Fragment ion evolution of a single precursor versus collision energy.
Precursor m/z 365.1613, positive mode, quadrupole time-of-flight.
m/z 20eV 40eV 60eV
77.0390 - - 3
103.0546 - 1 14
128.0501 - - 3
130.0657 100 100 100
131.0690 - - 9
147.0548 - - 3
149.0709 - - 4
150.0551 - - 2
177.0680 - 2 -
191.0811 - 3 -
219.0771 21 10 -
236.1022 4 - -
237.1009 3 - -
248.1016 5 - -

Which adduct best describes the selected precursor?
[M+H]+
For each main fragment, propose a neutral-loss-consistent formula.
219.0771 C11H11N2O3+; 130.0657 C9H8N+
Give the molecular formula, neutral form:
C20H20N4O3
Give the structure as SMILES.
CC(=O)Nc1cc(NC(C)=O)cc(C(=O)NCc2cc3ccccc3[nH]2)c1
